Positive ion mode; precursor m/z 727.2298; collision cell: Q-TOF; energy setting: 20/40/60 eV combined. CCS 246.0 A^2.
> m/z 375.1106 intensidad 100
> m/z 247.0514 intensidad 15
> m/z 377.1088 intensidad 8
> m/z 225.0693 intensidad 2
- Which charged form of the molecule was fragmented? [2M+Na]+
- exact_mass_neutral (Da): 352.1205
- Proposed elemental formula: C15H20N4O4S
- Which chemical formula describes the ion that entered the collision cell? C30H40N8NaO8S2+
- Major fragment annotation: 247.0514 C10H12N2NaO2S+
- Give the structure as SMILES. COCCc1noc(CN2CCCc3ccc(S(N)(=O)=O)cc32)n1
